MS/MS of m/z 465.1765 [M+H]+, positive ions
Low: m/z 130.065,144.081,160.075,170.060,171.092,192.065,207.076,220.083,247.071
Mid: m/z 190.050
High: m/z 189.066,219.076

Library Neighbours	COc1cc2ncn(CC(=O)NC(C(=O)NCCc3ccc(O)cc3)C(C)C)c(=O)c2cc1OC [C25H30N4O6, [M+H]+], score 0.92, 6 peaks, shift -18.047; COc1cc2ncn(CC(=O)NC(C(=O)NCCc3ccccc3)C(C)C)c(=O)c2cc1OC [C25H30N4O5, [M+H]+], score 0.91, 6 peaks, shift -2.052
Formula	C24H24N4O6
Precursor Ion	C24H25N4O6+
Smiles	COC(=O)C(Cc1c[nH]c2ccccc12)NC(=O)Cn1cnc2cc(OC)c(OC)cc2c1=O
Instrument	Orbitrap ID-X
Collision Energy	60% (normalized)
